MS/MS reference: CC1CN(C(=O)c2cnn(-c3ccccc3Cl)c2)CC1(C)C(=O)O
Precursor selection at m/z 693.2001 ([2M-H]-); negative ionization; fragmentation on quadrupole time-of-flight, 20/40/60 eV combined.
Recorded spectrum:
mz	Int.	Annotation
177.023	4	C9H6ClN2-
275.096	14
302.107	16	C16H17ClN3O-
346.097	100	C17H17ClN3O3-
Ion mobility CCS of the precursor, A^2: 248.4
